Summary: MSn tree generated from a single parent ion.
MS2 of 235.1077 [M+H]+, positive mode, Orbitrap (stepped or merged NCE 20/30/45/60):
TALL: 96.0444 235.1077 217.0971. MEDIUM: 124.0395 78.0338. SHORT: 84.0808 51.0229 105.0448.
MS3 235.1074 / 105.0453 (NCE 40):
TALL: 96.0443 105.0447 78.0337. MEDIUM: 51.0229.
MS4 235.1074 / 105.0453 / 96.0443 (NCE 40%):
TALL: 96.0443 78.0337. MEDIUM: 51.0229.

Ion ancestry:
C12H15N2O3+, minus C6H10O3 gives C6H5N2+
Which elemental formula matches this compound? C12H14N2O3. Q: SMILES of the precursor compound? c1cccnc1C(=O)N1CCCC(C(=O)O)C1. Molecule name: 1-(pyridine-2-carbonyl)piperidine-3-carboxylic acid.
